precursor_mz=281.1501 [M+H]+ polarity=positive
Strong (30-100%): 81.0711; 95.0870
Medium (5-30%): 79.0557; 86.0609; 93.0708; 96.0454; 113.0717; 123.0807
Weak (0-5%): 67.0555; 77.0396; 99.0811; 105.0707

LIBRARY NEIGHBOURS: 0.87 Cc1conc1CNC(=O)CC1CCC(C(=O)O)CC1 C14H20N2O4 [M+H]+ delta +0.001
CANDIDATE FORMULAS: C14H20N2O4 (+1.8 ppm), C14H20F4O (-7.9 ppm), C14H23ClF2O (+8.1 ppm); 18 CHNOPSFCl formulas within 10 ppm
FORMULA: C14H20N2O4
SMILES: c1(C)onc(C)c1NC(=O)CC1CCC(C(=O)O)CC1
INSTRUMENT: Bruker timsTOF Pro 2
COLLISION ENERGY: 40 eV
CCS: 167.1
